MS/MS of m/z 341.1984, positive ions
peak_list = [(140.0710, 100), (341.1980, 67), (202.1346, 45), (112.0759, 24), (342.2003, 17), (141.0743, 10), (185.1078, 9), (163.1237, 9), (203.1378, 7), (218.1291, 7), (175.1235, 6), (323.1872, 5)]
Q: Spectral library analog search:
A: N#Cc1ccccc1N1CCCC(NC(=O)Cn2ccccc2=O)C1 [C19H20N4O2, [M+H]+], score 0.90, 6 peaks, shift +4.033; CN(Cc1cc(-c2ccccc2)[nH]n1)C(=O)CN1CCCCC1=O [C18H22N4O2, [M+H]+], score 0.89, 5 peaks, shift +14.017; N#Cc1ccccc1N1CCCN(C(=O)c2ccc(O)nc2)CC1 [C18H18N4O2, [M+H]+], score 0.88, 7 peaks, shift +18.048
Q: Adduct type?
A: [M+H]+
Q: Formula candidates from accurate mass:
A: C14H27F3N4S (+0.8 ppm), C19H24N4O2 (+3.5 ppm), C16H34ClO3P (-6.7 ppm), C9H28N10S2 (-8.4 ppm), C13H29FN4O3S (-9.7 ppm); 36 CHNOPSFCl formulas within 10 ppm
Q: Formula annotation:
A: C19H24N4O2
Q: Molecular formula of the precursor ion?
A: C19H25N4O2+
Q: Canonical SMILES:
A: Cc1cc(C)n(-c2ccccc2CNC(=O)CN2CCCCC2=O)n1
Q: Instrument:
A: Bruker timsTOF Pro 2
Q: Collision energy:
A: 20 eV
Q: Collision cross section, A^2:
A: 176.7
